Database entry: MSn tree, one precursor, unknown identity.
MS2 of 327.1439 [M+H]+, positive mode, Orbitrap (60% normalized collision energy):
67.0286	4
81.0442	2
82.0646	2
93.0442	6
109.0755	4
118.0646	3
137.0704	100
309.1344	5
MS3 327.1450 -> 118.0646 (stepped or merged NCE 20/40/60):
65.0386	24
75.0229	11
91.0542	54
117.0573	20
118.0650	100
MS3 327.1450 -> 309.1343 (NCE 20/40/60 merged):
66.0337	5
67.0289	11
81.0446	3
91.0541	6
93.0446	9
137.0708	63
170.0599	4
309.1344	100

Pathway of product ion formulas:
C17H19N4O3+ -(C9H11N3O3)-> C8H8N+
C17H19N4O3+ -(H2O)-> C17H17N4O2+
{"formula": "C17H18N4O3", "smiles": "CC(=O)c1ccc(NC(=O)c2cc(N3CCOCC3)ncn2)cc1"}
